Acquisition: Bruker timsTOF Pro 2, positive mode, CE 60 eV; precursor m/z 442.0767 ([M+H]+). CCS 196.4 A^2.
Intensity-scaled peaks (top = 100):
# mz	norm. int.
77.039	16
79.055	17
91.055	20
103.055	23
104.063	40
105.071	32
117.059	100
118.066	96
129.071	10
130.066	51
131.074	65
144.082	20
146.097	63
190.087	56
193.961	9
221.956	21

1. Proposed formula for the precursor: C21H21BrN3O3+
2. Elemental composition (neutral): C21H20BrN3O3
3. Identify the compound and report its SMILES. c1(C(=O)N(C)C(C)c2cccc(N3CCOC3=O)c2)cc2cc(Br)ccc2[nH]1
